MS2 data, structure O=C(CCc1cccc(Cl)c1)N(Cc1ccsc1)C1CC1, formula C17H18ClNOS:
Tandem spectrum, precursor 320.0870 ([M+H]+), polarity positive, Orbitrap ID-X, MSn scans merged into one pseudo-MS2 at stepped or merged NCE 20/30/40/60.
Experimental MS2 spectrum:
320.0870 5 C17H19ClNOS+
154.0684 22 C8H12NS+
139.0307 2 C8H8Cl+
103.0540 3 C8H7+
97.0105 100 C5H5S+
70.0649 36 C4H8N+
68.9792 3
53.0385 25 C4H5+
51.0229 5 C4H3+
44.9793 33
